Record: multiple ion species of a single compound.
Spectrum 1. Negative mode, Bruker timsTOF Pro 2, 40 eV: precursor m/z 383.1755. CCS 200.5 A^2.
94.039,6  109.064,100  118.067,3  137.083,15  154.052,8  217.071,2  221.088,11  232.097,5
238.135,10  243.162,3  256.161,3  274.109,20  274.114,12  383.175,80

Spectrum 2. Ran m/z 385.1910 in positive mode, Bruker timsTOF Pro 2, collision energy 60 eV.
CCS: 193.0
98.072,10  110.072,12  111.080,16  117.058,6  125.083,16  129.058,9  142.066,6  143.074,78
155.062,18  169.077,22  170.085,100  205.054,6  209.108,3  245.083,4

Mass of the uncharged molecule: 384.1828 from 383.1755 as [M-H]-; 384.1837 from 385.1910 as [M+H]+.
FORMULA: C20H25ClN6
FRAGMENTS: from the [M+H]+ precursor, 170.085 C11H10N2+; 169.077 C11H9N2+; 125.083 C5H9N4+; 111.080 C5H9N3+; 110.072 C5H8N3+
SMILES: CCc1nc(CN2Cc3cnn(-c4ccccc4Cl)c3CC(C)(C)C2)n[nH]1
